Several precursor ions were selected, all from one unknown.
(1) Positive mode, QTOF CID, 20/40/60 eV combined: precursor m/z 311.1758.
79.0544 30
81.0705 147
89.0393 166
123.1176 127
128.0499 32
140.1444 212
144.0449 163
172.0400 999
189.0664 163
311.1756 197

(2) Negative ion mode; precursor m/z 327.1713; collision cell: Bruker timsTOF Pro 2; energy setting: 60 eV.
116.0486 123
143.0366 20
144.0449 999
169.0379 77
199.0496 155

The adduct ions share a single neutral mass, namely 328.1791 from 311.1758 as [M+H-H2O]+; 328.1786 from 327.1713 as [M-H]-.
{"formula": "C19H24N2O3", "fragments": "from the [M+H-H2O]+ precursor, 189.0664 C10H9N2O2+, 172.0400 C10H6NO2+, 144.0449 C9H6NO+, 140.1444 C9H18N+, 81.0705 C6H9+", "smiles": "C1(O)(CNC(=O)c2c[nH]c(=O)c3ccccc23)CCCC(C)(C)C1", "name": "N-[(1-hydroxy-3,3-dimethylcyclohexyl)methyl]-1-oxo-1,2-dihydroisoquinoline-4-carboxamide"}
